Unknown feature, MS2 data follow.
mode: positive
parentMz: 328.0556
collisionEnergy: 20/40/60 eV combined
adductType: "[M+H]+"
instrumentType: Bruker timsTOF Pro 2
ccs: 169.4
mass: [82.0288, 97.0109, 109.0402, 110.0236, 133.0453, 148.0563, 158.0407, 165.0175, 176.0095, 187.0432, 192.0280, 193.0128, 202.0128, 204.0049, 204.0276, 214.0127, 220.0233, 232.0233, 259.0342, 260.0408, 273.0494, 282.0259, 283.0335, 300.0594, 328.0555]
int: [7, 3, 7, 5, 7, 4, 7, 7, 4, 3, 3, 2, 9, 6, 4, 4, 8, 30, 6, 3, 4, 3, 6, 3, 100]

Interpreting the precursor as [M+H]+ gives M = 328.0556 - 1.0073, i.e. 327.0483 Da.
Only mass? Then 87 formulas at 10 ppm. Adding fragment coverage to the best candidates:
C8H12ClF2N7OS +0.8 ppm, 100%
C10H9F4N3O5 +1.5 ppm, 94%
C16H10FN3O2S +1.7 ppm, 100%
C13H11F2N3O3S -1.8 ppm, 100%
C14H15FNO3PS -3.4 ppm, 100%
Explained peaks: C16H10FN3O2S ties C13H11F2N3O3S. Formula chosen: C16H10FN3O2S (+1.7 ppm, RDBE 13).
Working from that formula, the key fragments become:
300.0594 C15H11FN3OS+, loss of carbon monoxide (CO)
259.0342 C13H8FN2OS+, loss of C3H3NO
82.0288 C4H4NO+, loss of C12H7FN2OS
Matched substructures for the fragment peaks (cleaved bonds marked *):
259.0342 *Cc1nc2scc(-c3ccc(F)cc3)c2c(=O)[nH]1
82.0288 *Cc1ccon1
The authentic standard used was 5-(4-fluorophenyl)-2-[(1,2-oxazol-3-yl)methyl]-3H,4H-thieno[2,3-d]pyrimidin-4-one, C16H10FN3O2S, SMILES O=c1[nH]c(Cc2ccon2)nc2scc(-c3ccc(F)cc3)c12.
